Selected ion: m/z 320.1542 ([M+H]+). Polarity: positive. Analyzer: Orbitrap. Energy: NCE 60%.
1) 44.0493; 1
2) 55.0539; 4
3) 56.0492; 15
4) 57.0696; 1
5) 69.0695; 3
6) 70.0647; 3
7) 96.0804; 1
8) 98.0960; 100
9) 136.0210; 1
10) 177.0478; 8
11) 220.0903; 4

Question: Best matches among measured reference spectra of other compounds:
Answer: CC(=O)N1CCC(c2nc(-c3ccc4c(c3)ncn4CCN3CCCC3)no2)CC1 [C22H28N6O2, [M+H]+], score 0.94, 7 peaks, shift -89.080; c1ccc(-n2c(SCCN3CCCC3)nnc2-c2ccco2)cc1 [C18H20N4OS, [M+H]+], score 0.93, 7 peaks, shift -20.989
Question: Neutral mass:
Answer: 319.1467
Question: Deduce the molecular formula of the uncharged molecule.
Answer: C15H21N5OS
Question: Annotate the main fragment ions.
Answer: 98.0960 C6H12N+; 56.0492 C3H6N+; 55.0539 C4H7+
Question: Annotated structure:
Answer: S(CCN1CCCC1)c1nnc(-c2ccc(OC)cc2)n1N
